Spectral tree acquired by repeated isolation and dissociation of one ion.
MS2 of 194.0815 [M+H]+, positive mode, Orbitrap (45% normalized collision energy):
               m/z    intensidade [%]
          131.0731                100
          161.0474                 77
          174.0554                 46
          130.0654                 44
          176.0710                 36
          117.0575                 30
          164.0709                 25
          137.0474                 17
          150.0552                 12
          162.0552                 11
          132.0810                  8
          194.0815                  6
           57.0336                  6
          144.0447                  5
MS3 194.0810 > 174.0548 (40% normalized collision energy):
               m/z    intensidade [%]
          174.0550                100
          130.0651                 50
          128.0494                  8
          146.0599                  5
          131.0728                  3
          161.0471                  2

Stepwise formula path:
C10H12NO3+ -(H4O)-> C10H8NO2+
FORMULA	C10H11NO3
SMILES	O=C(O)c1ccnc(C2CCCO2)c1
